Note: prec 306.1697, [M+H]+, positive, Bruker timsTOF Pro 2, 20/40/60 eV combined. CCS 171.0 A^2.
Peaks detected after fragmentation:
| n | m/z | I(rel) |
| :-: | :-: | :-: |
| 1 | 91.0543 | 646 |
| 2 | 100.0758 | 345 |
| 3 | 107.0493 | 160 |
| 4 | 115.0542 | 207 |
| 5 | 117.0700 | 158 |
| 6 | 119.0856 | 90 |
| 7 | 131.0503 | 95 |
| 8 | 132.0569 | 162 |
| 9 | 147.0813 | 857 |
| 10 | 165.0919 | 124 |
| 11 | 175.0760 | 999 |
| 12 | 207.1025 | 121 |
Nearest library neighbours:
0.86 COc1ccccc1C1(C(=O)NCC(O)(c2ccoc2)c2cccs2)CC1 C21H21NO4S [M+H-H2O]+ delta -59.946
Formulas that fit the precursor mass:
C17H23NO4 (-0.9 ppm), C10H23N7O2S (-3.2 ppm), C14H24FNO5 (-4.7 ppm), C15H28FNS2 (-7.5 ppm); 18 CHNOPSFCl formulas within 10 ppm
Suggest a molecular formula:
C17H23NO4
Molecular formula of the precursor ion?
C17H24NO4+
Candidate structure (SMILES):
COC(=O)CC(C)(NC(=O)C1CC1C)c1cccc(OC)c1
